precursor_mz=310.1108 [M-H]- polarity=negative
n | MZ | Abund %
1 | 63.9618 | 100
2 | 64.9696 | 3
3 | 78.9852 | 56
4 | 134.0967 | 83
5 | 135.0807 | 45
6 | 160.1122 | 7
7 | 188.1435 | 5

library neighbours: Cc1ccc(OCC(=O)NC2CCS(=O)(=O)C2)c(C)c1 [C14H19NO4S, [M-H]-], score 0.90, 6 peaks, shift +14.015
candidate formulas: C9H22N5O3PS (-0.1 ppm), C16H14FN5O (-0.5 ppm), C10H22ClN5O2S (-0.6 ppm), C15H21NO4S (-3.4 ppm); 18 CHNOPSFCl formulas within 5 ppm
formula: C15H21NO4S
smiles: CC(C)c1ccc(OCC(=O)NC2CCS(=O)(=O)C2)cc1
instrument: Orbitrap ID-X
collision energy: NCE 60%
